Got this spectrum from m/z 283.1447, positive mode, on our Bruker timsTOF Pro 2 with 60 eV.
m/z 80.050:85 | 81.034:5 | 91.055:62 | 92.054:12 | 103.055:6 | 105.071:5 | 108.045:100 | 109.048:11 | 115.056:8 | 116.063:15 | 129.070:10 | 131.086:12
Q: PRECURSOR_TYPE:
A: [M+H]+
Q: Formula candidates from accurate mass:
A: C10H18N8S (-0.3 ppm), C17H18N2O2 (+2.1 ppm), C7H16F2N8O2 (+3.5 ppm), C12H19ClN6 (+5.1 ppm); 23 CHNOPSFCl formulas within 10 ppm
Q: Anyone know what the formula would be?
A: C17H18N2O2
Q: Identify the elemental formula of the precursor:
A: C17H19N2O2+
Q: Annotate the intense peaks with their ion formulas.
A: 131.086 C10H11+; 116.063 C9H8+; 108.045 C6H6NO+; 91.055 C7H7+; 80.050 C5H6N+
Q: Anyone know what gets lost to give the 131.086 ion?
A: C7H8N2O2
Q: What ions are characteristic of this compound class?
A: 91.055 = benzyl/tropylium
Q: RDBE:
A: 10
Q: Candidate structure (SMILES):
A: Cc1ccc(O)c(C(=O)N2CCC(c3ccccc3)C2)n1
